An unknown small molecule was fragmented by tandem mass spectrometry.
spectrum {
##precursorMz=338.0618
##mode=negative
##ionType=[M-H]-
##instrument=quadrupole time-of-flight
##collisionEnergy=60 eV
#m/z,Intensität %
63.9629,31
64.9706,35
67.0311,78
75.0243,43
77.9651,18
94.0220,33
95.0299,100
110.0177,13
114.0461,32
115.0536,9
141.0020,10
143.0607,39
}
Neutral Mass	339.0689
Precursor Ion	C14H13FN3O4S-
Fragments	95.0299 C6H4F-; 94.0220 C6H3F-; 75.0243 C6H3-; 64.9706 HO2S-; 63.9629 O2S-
Formula	C14H14FN3O4S
Rdbe	9
Groups	carboxylic acid; sulfonamide; benzene ring; pyrrolidine; pyrazole; aryl fluoride
Smiles	OC(=O)c1ccc(F)c(S(=O)(=O)N2CCC(n3cccn3)C2)c1
